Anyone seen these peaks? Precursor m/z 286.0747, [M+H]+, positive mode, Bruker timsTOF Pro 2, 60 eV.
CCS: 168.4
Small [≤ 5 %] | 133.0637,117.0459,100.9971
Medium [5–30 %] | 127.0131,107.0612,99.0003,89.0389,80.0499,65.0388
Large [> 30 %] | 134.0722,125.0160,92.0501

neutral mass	285.0669
candidate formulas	C15H12ClN3O (+1.9 ppm), C10H12FN5O2S (-7.5 ppm), C11H16N3O2PS (-9.3 ppm); 37 CHNOPSFCl formulas within 10 ppm
formula	C15H12ClN3O
fragments	134.0722 C7H8N3+, 125.0160 C7H6Cl+, 89.0389 C7H5+
diagnostic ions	125.0160 = chlorobenzyl
smiles	O=C(Cc1ccc(Cl)cc1)Nc1nc2ccccc2[nH]1
